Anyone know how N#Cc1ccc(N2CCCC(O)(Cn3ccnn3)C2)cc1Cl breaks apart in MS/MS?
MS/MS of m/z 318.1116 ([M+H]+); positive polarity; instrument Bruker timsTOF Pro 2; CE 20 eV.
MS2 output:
70.0403 : 8
72.0447 : 2
165.0220 : 8
179.0374 : 12
219.0679 : 4
231.0686 : 69
249.0791 : 100
300.1018 : 6
318.1119 : 46
